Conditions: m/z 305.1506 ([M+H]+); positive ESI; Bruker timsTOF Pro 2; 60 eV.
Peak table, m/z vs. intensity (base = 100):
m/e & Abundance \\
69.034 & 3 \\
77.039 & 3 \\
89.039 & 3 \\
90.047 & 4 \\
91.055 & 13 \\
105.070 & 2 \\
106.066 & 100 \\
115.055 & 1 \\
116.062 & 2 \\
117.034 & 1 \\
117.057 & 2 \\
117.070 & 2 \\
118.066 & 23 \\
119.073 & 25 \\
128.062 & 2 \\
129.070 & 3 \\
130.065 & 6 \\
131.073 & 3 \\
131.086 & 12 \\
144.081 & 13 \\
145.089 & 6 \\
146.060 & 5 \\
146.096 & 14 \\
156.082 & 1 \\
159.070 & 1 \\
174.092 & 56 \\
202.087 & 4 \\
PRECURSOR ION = C16H21N2O4+
DIAGNOSTIC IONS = 91.055 = benzyl/tropylium
FORMULA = C16H20N2O4
GROUPS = carboxylic acid, amide, lactam, benzene ring
SMILES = CCC(NC(=O)Cc1ccc(N2CCCC2=O)cc1)C(=O)O
